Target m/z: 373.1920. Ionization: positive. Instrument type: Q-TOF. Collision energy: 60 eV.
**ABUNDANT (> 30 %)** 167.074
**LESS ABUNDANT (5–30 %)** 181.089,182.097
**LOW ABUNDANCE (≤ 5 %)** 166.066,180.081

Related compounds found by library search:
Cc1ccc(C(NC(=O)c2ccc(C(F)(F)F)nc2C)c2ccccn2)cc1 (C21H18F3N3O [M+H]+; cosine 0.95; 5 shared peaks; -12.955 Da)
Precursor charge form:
[M+H]+
What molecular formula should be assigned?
C24H24N2O2
Major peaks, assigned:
182.097 C13H12N+; 181.089 C13H11N+; 167.074 C12H9N+
Tentative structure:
Cc1ccc(C(NC(=O)COc2ccc3c(c2)CCC3)c2ccccn2)cc1
